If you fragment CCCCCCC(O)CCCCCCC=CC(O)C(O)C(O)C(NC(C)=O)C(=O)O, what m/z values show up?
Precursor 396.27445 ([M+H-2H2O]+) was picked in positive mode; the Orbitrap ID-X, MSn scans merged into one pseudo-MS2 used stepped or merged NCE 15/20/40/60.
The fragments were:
**Mid-size peaks, 5–30 %** 301.21678 / 378.26479 [C22H36NO4+] / 292.26412 / 81.06969 [C6H9+] / 55.05414 [C4H7+] / 124.03914 [C6H6NO2+] / 360.25376 [C22H34NO3+] / 334.27472 [C21H36NO2+] / 79.05403 [C6H7+] / 60.04418 [C2H6NO+] / 91.05415 [C7H7+] / 131.08550 [C10H11+] / 58.02859 [C2H4NO+] / 69.06971 [C5H9+] / 95.08534 [C7H11+]
**Big peaks, > 30 %** 257.22654 / 261.22144 [C18H29O+] / 67.05405 [C5H7+] / 318.24318 / 336.25378 [C20H34NO3+]
